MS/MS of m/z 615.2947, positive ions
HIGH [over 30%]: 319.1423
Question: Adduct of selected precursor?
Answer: [2M+Na]+
Question: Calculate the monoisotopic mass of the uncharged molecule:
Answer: 296.1525
Question: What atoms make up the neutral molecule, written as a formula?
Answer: C18H20N2O2
Question: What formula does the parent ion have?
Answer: C36H40N4NaO4+
Question: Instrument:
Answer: Bruker timsTOF Pro 2
Question: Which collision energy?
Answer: 20 eV
Question: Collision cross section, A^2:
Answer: 260.2
